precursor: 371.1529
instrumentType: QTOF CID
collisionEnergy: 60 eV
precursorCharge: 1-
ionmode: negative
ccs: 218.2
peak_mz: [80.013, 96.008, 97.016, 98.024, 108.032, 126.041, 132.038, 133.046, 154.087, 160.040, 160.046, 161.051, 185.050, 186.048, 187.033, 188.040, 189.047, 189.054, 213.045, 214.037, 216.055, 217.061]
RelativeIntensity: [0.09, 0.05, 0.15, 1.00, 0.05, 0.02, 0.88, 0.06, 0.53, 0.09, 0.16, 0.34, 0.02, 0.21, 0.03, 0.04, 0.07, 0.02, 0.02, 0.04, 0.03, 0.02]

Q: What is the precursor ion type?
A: [M-H]-
Q: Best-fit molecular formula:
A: C19H21FN4O3
Q: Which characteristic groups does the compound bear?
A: amide, benzene ring, pyrazole, aryl fluoride
Q: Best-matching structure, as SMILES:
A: CC(C)(C)OCc1cc(CNC(=O)c2c[nH]nc2-c2ccc(F)cc2)no1
